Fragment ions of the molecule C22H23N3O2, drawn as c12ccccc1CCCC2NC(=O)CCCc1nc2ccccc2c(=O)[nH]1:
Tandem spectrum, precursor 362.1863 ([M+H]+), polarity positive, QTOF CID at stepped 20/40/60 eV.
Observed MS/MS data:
    91.055  253 = C7H7+
    131.086  999 = C10H11+
    187.087  397 = C11H11N2O+
    215.082  562 = C12H11N2O2+
    232.109  529 = C12H14N3O2+
    362.187  385 = C22H24N3O2+
